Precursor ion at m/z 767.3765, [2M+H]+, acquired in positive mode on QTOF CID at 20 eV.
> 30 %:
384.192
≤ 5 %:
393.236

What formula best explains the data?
C21H25N3O4
Equivalents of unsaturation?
11
